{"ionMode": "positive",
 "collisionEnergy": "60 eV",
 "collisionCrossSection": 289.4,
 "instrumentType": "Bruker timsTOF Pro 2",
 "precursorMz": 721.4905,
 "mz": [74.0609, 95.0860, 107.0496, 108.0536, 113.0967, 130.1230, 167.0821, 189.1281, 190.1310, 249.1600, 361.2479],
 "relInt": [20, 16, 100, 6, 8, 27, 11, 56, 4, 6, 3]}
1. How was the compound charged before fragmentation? [2M+H]+
2. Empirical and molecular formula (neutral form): C21H32N2O3
3. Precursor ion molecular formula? C42H65N4O6+
4. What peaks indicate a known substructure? 107.0496 = hydroxybenzyl
5. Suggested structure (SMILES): CC1(C)CC(NC(=O)NCc2ccc(OC3CCCCC3)cc2)CCO1
